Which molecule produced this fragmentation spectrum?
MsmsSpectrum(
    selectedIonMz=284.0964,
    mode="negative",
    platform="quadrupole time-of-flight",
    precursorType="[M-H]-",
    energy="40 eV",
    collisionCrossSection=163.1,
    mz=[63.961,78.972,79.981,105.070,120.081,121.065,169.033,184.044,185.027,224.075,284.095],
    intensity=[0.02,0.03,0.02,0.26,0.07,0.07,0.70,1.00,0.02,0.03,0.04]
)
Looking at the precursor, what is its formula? C13H18NO4S-
Assign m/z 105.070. C8H9-
Formula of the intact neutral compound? C13H19NO4S
Any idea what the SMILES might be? Cc1ccc(S(=O)(=O)NC2(CO)CCOC2)c(C)c1
